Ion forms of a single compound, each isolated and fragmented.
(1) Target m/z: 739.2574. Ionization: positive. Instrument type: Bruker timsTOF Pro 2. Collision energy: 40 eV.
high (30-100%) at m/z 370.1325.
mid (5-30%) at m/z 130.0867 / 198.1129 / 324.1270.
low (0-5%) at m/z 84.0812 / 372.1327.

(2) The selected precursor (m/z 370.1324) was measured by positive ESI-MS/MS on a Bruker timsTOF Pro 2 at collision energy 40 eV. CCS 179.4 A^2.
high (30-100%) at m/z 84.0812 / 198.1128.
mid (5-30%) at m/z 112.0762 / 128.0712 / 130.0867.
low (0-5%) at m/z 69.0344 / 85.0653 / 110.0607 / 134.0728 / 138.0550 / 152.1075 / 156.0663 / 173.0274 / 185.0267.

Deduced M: 369.1251 from 739.2574 as [2M+H]+; 369.1251 from 370.1324 as [M+H]+.
Formula: C17H23NO6S
Fragments: from the [M+H]+ precursor, 198.1128 C10H16NO3+; 130.0867 C6H12NO2+; 128.0712 C6H10NO2+; 112.0762 C6H10NO+; 84.0812 C5H10N+
Smiles: CC1(C(=O)O)CCN(C(=O)CCCOc2ccc(S(C)(=O)=O)cc2)C1
